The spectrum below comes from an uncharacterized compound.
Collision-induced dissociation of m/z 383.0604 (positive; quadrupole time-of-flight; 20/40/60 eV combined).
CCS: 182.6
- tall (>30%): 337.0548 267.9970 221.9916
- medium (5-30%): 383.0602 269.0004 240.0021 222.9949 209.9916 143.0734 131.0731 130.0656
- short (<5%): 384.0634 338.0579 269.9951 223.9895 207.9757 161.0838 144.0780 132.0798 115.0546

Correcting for [M+H]+, the parent compound comes out at 383.0604 - 1.0073 = 382.0531 Da.
Allowing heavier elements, C16H19BrN2O4 fits at +0.8 ppm (RDBE 8).
Consistent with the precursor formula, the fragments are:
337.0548 C15H18BrN2O2+, loss of formic acid (or H2O + CO) (CH2O2)
267.9970 C11H11BrNO2+, loss of C5H9NO2
240.0021 C10H11BrNO+, loss of C6H9NO3
221.9916 C10H9BrN+, loss of C6H11NO4
209.9916 C9H9BrN+, loss of C7H11NO4
207.9757 C9H7BrN+, loss of C7H13NO4
143.0734 C10H9N+, loss of C6H11BrNO4
131.0731 C9H9N+, loss of C7H11BrNO4
130.0656 C9H8N+, loss of C7H12BrNO4
Fragments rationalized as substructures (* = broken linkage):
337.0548 *C1CCN(CC(=O)N2CCOCC2)c2ccc(Br)cc21
267.9970 *CN1CCC(C(=O)O)c2cc(Br)ccc21
240.0021 *C(=O)C1CCN(*)c2ccc(Br)cc21
221.9916 *CN1CCC(*)c2cc(Br)ccc21
Correct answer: O=C(O)C1CCN(CC(=O)N2CCOCC2)c2ccc(Br)cc21 with formula C16H19BrN2O4
